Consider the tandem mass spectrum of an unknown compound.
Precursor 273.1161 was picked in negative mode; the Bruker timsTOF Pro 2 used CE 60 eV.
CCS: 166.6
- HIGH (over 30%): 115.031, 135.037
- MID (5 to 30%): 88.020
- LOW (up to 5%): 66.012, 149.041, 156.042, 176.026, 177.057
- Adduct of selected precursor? [M-H]-
- what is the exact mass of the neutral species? 274.1230
- Suggest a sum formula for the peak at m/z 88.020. C6H2N-
- Neutral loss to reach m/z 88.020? C8H12FN3O
- Give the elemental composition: C14H15FN4O
- Functional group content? amide; benzene ring; aryl fluoride
- Output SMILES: n1cnn(-c2ccc(NC(=O)C3CC3(C)C)cc2F)c1
